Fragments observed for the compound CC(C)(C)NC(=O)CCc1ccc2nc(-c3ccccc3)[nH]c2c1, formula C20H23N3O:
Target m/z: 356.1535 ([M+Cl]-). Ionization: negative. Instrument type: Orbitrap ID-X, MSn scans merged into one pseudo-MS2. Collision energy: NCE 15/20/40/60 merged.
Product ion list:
320.1766:100[C20H22N3O-] 206.0847:73[C14H10N2-] 264.1139:14[C16H14N3O-] 219.0925:7[C15H11N2-] 58.0297:2[C2H4NO-]
